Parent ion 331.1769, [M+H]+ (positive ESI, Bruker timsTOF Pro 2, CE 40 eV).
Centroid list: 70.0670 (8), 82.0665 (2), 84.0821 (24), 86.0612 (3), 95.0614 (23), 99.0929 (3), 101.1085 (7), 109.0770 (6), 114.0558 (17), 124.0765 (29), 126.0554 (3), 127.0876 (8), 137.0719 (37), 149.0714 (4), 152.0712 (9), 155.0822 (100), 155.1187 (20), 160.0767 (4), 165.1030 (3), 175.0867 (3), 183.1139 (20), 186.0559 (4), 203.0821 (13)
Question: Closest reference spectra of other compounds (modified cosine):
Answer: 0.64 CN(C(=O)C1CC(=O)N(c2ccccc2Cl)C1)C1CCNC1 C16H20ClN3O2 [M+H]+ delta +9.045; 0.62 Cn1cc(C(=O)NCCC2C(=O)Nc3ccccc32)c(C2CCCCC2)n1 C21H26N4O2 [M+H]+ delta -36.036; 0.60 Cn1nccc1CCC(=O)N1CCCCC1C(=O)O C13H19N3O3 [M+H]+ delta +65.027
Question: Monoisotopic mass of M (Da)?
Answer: 330.1692
Question: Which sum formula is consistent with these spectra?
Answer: C17H22N4O3
Question: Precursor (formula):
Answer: C17H23N4O3+
Question: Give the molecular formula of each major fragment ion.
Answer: 155.1187 C8H15N2O+, 137.0719 C7H9N2O+, 124.0765 C7H10NO+, 95.0614 C5H7N2+, 84.0821 C5H10N+
Question: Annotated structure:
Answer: COc1ccc(-c2noc(CCC(=O)N(C)C3CCNC3)n2)cc1
